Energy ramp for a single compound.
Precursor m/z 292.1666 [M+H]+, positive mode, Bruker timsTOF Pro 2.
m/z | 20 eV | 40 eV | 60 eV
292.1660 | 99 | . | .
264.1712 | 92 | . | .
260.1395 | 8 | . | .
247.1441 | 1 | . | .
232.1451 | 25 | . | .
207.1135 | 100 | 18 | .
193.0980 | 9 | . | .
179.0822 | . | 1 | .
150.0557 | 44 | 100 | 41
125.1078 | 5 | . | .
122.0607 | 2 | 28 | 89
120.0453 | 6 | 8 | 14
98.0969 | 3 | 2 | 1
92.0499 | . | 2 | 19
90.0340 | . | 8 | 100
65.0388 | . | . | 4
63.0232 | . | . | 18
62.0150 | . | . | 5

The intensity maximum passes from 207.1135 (C11H15N2O2+) at low energy to 90.0340 (C6H4N+) at high energy.
Peak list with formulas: 264.1712 C14H22N3O2+; 232.1451 C13H18N3O+; 207.1135 C11H15N2O2+; 150.0557 C8H8NO2+; 122.0607 C7H8NO+; 120.0453 C7H6NO+; 92.0499 C6H6N+; 90.0340 C6H4N+. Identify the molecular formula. C15H21N3O3. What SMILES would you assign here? CCC1C(=O)NCCCN1C(=O)c1cncc(COC)c1.
